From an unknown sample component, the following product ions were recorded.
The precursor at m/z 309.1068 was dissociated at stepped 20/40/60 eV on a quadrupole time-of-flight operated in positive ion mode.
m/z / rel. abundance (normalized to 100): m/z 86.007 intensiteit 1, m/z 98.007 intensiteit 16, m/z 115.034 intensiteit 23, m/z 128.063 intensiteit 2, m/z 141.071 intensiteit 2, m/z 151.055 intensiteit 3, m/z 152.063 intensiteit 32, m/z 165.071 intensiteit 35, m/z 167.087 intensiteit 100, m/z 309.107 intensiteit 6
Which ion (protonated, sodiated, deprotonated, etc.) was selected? [M+H]+. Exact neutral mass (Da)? 308.0983. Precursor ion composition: C18H17N2OS+. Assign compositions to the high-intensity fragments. 167.087 C13H11+; 165.071 C13H9+; 115.034 C4H7N2S+; 98.007 C4H4NS+. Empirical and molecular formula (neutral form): C18H16N2OS. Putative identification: 2,2-diphenyl-N-[(1,3-thiazol-2-yl)methyl]acetamide. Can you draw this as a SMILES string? O=C(NCc1nccs1)C(c1ccccc1)c1ccccc1.
